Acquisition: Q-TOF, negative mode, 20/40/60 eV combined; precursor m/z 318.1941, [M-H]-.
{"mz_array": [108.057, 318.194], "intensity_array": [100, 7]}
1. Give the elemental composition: C16H25N5O2
2. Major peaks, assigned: 108.057 C5H6N3-
3. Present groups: amide, urea, piperidine, pyrimidine
4. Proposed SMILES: Cc1nccc(NC(=O)NC2CCN(C(=O)CC(C)C)CC2)n1
5. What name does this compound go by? 3-[1-(3-methylbutanoyl)piperidin-4-yl]-1-(2-methylpyrimidin-4-yl)urea
